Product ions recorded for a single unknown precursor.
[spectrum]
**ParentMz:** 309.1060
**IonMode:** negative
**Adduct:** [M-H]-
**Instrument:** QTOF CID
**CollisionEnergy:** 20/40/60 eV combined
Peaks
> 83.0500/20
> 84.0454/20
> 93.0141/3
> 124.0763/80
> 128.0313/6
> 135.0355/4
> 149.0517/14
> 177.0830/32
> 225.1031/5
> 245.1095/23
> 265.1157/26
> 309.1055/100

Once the [M-H]- adduct is accounted for, M = 309.1060 + 1.0073 = 310.1133 Da.
Elemental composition C15H16F2N2O3 (+1.2 ppm, RDBE 8), picked from 45 formulas within 10 ppm.
Identify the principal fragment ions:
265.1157 C14H15F2N2O-, loss of carbon dioxide (CO2)
245.1095 C14H14FN2O-, loss of CHFO2
177.0830 C10H10FN2-, loss of C5H5FO3
124.0763 C7H10NO-, loss of C8H5F2NO2
83.0500 C5H7O-, loss of C10H8F2N2O2
Pieces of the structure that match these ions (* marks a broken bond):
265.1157 *C1(C(=O)NC2CCN(c3c(F)cccc3F)C2)CC1
Verdict: 1-{[1-(2,6-difluorophenyl)pyrrolidin-3-yl]carbamoyl}cyclopropane-1-carboxylic acid, formula C15H16F2N2O3, SMILES O=C(O)C1(C(=O)NC2CCN(c3c(F)cccc3F)C2)CC1.
